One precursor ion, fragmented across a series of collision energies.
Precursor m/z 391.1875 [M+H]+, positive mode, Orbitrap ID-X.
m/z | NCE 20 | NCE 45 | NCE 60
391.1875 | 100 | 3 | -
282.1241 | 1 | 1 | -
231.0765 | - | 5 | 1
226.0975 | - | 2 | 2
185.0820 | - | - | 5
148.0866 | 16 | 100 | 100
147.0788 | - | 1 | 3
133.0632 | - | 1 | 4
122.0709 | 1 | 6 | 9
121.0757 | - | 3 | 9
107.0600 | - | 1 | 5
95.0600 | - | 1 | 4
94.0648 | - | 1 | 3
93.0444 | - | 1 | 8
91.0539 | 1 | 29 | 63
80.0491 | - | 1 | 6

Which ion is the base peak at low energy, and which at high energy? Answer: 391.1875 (C21H23N6O2+) and 148.0866 (C8H10N3+), respectively.
Question: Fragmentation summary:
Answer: 148.0866 C8H10N3+; 91.0539 C7H7+
Question: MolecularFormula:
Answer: C21H22N6O2
Question: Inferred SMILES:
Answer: Cc1ccc(N2CC(N(C)C(=O)c3ccc(=O)n(Cc4ccccc4)n3)C2)nn1
Question: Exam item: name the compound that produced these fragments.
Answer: 1-benzyl-N-methyl-N-[1-(6-methylpyridazin-3-yl)azetidin-3-yl]-6-oxo-1,6-dihydropyridazine-3-carboxamide
